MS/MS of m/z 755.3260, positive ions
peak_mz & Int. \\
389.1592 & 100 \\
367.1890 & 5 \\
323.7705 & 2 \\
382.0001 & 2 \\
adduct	[2M+Na]+
neutral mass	366.1692
formula	C20H22N4O3
fragments	389.1592 C20H22N4NaO3+
instrument	Bruker timsTOF Pro 2
collision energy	60 eV
ccs	275.1
